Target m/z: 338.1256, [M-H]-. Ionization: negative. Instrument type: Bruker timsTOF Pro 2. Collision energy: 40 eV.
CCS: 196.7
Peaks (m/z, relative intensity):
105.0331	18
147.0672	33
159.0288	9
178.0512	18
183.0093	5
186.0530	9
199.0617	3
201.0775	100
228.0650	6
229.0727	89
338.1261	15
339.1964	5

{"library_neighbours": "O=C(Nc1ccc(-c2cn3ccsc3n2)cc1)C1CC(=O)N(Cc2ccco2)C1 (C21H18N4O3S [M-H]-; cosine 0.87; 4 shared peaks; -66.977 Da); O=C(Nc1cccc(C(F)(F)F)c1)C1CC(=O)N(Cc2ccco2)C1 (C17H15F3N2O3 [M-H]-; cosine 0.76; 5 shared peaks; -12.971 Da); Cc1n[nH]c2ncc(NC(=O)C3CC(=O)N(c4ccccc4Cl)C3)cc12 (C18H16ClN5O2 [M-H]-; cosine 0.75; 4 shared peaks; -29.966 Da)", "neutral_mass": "339.1331", "candidate_formulas": "C17H17N5O3 (-0.8 ppm), C16H21NO7 (+3.2 ppm), C13H23ClFN3O4 (-9.5 ppm), C12H23ClFN5OS (+9.7 ppm); 46 CHNOPSFCl formulas within 10 ppm", "formula": "C17H17N5O3", "precursor_ion": "C17H16N5O3-", "fragments": "229.0727 C11H9N4O2-; 201.0775 C10H9N4O-; 199.0617 C10H7N4O-; 178.0512 C9H8NO3-; 147.0672 C7H7N4-; 105.0331 C7H5O-", "groups": "amide; lactam; pyridine; furan; pyrazole", "smiles": "Cc1n[nH]c2ncc(NC(=O)C3CC(=O)N(Cc4ccco4)C3)cc12"}
